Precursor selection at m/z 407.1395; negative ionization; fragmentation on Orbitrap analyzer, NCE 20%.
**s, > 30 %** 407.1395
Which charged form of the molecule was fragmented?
[M-H]-
Computed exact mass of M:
408.1467
Formulas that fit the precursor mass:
C18H24N4O5S (+0.1 ppm), C11H21FN10O4S (+3.9 ppm), C24H19F3N2O (+4.5 ppm); 84 CHNOPSFCl formulas within 5 ppm
Top-ranked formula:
C18H24N4O5S
